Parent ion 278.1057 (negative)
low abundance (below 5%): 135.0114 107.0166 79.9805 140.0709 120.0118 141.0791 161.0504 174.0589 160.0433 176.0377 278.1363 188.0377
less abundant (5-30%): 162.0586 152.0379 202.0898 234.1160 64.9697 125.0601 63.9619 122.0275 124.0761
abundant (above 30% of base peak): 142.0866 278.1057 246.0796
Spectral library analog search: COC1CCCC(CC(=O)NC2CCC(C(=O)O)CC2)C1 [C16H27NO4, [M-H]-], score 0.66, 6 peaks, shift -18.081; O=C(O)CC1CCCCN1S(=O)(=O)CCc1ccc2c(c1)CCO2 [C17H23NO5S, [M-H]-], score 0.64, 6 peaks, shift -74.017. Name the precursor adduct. [M-H]-. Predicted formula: C11H21NO5S. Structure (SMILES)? COCC(C)S(=O)(=O)NC1CCC(C(=O)O)CC1. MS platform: Orbitrap ID-X. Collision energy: 30% (normalized).
